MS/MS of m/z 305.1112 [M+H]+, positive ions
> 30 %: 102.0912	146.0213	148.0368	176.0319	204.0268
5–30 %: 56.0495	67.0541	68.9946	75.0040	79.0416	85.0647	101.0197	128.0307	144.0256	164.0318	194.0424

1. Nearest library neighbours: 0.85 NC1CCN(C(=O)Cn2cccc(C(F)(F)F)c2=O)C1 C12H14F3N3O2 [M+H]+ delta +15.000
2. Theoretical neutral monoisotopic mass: 304.1035
3. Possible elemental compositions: C13H15F3N2O3 (+1.5 ppm), C8H19ClF2N6S (-3.0 ppm), C9H17N6O4P (-3.2 ppm); 24 CHNOPSFCl formulas within 5 ppm
4. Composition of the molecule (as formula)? C13H15F3N2O3
5. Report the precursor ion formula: C13H16F3N2O3+
6. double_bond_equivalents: 6
7. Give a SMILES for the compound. O=C(Cn1cccc(C(F)(F)F)c1=O)NCC1CCCO1
8. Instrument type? Orbitrap ID-X, MSn scans merged into one pseudo-MS2
9. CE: merged NCE 15/20/40/60
